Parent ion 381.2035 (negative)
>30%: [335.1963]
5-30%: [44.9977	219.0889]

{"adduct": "[M+HCOO]-", "candidate_formulas": "C18H28N2O4 (+1.2 ppm), C13H29ClN6O2 (+3.7 ppm), C16H33O5P (-3.8 ppm); 13 CHNOPSFCl formulas within 5 ppm", "formula": "C18H28N2O4", "smiles": "CCCC(=O)Nc1ccc(OCC(O)CNC(C)C)c(C(C)=O)c1", "name": "acebutolol", "instrument": "Orbitrap ID-X", "collision_energy": "NCE 20%"}
